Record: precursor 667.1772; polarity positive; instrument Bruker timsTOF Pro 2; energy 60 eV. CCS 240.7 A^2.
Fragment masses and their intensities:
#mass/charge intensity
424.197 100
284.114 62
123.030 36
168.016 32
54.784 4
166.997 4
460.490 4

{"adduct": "[2M+H]+", "formula": "C17H16FNO3S", "precursor_ion": "C34H33F2N2O6S2+"}
